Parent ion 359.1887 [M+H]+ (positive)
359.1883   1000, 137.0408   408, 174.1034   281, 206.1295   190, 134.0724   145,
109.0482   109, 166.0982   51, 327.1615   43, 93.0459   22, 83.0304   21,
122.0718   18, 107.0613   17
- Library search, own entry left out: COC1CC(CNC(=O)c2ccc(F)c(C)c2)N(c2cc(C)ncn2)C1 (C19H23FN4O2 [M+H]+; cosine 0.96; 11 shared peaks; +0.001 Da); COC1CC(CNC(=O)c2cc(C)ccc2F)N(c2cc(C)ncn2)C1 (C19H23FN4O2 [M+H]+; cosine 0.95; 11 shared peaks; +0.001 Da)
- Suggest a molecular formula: C19H23FN4O2
- Give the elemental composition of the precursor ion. C19H24FN4O2+
- Fragment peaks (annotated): 327.1615 C18H20FN4O+, 137.0408 C8H6FO+
- So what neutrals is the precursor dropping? CH4O (methanol) to 327.1615
- Ring/double-bond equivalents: 10
- Moieties: amide; methoxy; benzene ring; pyrrolidine; pyrimidine; aryl fluoride
- Propose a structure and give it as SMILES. C(=O)(NCC1CC(OC)CN1c1cc(C)ncn1)c1cccc(C)c1F
- Name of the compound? 2-fluoro-N-{[(2S,4S)-4-methoxy-1-(6-methylpyrimidin-4-yl)pyrrolidin-2-yl]methyl}-3-methylbenzamide
- Which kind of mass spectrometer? Bruker timsTOF Pro 2
- Which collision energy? 20/40/60 eV combined
- Collision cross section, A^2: 186.0
